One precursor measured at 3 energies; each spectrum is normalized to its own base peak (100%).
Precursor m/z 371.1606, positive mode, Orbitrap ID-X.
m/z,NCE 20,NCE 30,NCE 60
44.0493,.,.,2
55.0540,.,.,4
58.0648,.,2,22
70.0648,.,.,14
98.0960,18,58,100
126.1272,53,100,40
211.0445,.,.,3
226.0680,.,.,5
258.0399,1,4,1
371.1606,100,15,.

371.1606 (C21H27N2S2+) is most intense at low collision energy but is overtaken by 98.0960 (C6H12N+) at high collision energy.
Q: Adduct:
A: [M+H]+
Q: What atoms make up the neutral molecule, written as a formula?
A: C21H26N2S2
Q: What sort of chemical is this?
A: Phenothiazines
Q: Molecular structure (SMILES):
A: CSc1ccc2c(c1)N(CCC1CCCCN1C)c1ccccc1S2
